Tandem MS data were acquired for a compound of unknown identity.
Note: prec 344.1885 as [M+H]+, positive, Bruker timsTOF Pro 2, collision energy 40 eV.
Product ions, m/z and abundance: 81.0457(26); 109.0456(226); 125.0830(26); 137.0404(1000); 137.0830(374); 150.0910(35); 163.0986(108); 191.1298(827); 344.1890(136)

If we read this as [M+H]+, the neutral should be 344.1885 - 1.0073 = 343.1812 Da.
Mass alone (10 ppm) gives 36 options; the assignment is C18H22FN5O, error +1.1 ppm, RDBE 10.
Peak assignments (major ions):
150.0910 C9H12NO+, loss of C9H11FN4
137.0404 C8H6FO+, loss of C10H17N5
109.0456 C7H6F+, loss of C11H17N5O; fluorobenzyl
Structure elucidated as CNc1cc(N2CCCC2CNC(=O)c2cc(F)ccc2C)ncn1; its formula is C18H22FN5O.
